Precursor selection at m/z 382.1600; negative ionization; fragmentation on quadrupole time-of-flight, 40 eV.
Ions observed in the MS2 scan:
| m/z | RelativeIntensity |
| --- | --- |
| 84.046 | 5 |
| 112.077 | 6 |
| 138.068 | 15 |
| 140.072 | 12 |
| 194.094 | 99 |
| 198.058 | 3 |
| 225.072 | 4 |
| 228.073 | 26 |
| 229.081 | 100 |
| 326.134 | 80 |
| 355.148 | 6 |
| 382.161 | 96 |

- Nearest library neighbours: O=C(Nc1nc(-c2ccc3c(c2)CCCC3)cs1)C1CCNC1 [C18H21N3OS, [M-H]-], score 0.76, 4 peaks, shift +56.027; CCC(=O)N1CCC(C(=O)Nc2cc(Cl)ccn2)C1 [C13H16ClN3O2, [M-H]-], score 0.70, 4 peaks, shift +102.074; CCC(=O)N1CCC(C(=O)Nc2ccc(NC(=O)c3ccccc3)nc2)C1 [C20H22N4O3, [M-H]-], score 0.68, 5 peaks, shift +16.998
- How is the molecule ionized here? [M-H]-
- What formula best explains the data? C21H25N3O2S
- Top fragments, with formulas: 355.148 C20H23N2O2S-, 326.134 C18H20N3OS-, 229.081 C13H13N2S-, 228.073 C13H12N2S-, 140.072 C7H10NO2-, 112.077 C6H10NO-, 84.046 C4H6NO-
- Any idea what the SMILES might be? CCC(=O)N1CCC(C(=O)Nc2nc(-c3ccc4c(c3)CCCC4)cs2)C1
- Assigned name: 1-propanoyl-N-[4-(5,6,7,8-tetrahydronaphthalen-2-yl)-1,3-thiazol-2-yl]pyrrolidine-3-carboxamide
